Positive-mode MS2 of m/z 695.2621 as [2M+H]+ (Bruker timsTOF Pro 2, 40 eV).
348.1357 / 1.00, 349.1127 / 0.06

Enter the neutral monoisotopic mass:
347.1270
Formula:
C20H17N3O3
Calculated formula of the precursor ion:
C40H35N6O6+
